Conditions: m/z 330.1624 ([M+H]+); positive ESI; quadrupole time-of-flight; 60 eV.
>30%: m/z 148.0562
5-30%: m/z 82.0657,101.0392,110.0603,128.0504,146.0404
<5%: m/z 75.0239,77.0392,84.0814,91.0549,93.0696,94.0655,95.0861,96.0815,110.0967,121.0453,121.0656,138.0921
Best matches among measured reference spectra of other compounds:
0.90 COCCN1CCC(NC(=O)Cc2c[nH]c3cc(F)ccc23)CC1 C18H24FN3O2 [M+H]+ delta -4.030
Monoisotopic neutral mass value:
329.1540
Molecular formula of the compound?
C18H20FN3O2
Substructures:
amide; lactam; benzene ring; indole; aryl fluoride
Elucidated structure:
Fc1ccc2c(CC(=O)NC3CCC(=O)NC34CCC4)c[nH]c2c1
